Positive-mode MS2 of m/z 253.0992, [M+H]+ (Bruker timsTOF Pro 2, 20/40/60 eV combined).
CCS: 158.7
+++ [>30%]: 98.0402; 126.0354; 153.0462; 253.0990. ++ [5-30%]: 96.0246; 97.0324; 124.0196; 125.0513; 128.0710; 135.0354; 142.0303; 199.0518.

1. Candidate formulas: C9H14F2N2O4 (-1.0 ppm), C12H13FN2O3 (+3.6 ppm), C11H18ClFO3 (-3.7 ppm), C8H12N8S (+5.4 ppm); 19 CHNOPSFCl formulas within 10 ppm
2. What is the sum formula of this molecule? C12H13FN2O3
3. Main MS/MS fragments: 153.0462 C7H6FN2O+, 128.0710 C6H10NO2+, 126.0354 C6H5FNO+, 98.0402 C5H5FN+, 97.0324 C5H4FN+
4. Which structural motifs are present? carboxylic acid; amide; pyridine; aryl fluoride
5. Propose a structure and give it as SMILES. OC(=O)CN(CC1CC1)C(=O)c1cncc(F)c1
6. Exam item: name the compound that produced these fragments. 2-[N-(cyclopropylmethyl)-1-(5-fluoropyridin-3-yl)formamido]acetic acid
